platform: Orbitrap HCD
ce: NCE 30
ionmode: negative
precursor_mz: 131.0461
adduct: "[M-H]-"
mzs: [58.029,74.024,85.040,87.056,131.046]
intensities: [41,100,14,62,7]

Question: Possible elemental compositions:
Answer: C4H8N2O3 (-0.9 ppm)
Question: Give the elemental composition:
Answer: C4H8N2O3
Question: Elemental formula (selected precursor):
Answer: C4H7N2O3-
Question: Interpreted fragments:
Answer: 87.056 C3H7N2O-; 85.040 C3H5N2O-; 74.024 C2H4NO2-; 58.029 C2H4NO-
Question: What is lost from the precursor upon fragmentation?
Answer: CO2 (carbon dioxide) to 87.056; CH2O2 (formic acid (or H2O + CO)) to 85.040
Question: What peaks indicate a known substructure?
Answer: 74.024 = glycinate
Question: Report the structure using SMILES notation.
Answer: NCC(=O)NCC(=O)O
Question: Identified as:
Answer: Glycylglycine
